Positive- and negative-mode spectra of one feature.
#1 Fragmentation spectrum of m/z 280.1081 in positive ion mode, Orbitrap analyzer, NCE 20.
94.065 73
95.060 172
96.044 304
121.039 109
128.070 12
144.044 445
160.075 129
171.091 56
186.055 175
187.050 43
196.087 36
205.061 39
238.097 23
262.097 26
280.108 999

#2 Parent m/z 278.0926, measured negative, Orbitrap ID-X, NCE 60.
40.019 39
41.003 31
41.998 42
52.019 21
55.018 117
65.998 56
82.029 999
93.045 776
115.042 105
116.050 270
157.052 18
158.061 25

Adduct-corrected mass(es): 279.1008 from 280.1081 as [M+H]+, 279.0999 from 278.0926 as [M-H]-.
formula	C16H13N3O2
fragments	from the [M+H]+ precursor, 186.055 C11H8NO2+, 160.075 C10H10NO+, 144.044 C9H6NO+, 121.039 C6H5N2O+, 95.060 C5H7N2+
smiles	Cc1onc(-c2ccccc2)c1C(=O)Nc1ccncc1
